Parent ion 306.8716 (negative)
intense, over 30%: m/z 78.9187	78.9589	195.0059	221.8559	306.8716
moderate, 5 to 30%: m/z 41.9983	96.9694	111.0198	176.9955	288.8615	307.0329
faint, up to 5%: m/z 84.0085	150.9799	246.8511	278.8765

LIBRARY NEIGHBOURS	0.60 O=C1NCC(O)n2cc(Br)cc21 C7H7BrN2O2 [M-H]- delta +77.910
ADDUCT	[M-H]-
NEUTRAL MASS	307.8796
FORMULA	C7H6Br2N2O2
NEUTRAL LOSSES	H2O (water) to 288.8615
CLASS	Carboxylic acids and derivatives
NP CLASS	Alkaloids > Histidine alkaloids
GROUPS	lactam, alcohol, aryl bromide
NAME	6,7-dibromo-4-hydroxy-1H,2H,3H,4H-pyrrolo[1,2-a]pyrazin-1-one
SMILES	OC1CNC(=O)c2cc(Br)c(Br)n21
REPORTED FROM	Agelas dendromorpha, Agelas cervicornis
INSTRUMENT	Orbitrap ID-X, MSn scans merged into one pseudo-MS2
COLLISION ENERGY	stepped or merged NCE 20/30/40/60
